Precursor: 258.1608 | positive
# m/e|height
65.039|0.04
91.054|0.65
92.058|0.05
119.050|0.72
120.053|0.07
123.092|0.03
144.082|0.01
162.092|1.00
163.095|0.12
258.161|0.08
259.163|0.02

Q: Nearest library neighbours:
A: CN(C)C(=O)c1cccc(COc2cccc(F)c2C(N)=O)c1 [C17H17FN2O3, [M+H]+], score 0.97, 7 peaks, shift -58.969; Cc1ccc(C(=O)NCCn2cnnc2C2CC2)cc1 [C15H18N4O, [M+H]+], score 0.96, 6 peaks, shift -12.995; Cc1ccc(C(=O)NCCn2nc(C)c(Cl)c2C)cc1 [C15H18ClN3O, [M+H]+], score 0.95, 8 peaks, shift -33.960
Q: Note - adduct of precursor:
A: [M+H]+
Q: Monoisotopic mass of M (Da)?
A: 257.1528
Q: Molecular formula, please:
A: C15H19N3O
Q: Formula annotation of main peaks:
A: 162.092 C10H12NO+, 119.050 C8H7O+, 91.054 C7H7+
Q: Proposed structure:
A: Cc1ccc(C(=O)NCCn2nc(C)cc2C)cc1
Q: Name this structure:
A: N-[2-(3,5-dimethyl-1H-pyrazol-1-yl)ethyl]-4-methylbenzamide
Q: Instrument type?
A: Bruker timsTOF Pro 2
Q: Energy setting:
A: stepped 20/40/60 eV
Q: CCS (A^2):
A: 161.7
